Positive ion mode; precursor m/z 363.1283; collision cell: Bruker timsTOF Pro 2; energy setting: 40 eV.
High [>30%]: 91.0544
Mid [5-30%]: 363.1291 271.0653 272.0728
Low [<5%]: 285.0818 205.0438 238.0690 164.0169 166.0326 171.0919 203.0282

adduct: [M+H]+
precursor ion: C20H19N4OS+
fragments: 285.0818 C14H13N4OS+; 272.0728 C13H12N4OS+; 271.0653 C13H11N4OS+; 91.0544 C7H7+
diagnostic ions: 91.0544 = benzyl/tropylium
formula: C20H18N4OS
smiles: O=c1[nH]c(Cc2nccn2Cc2ccccc2)nc2sc3c(c12)CCC3
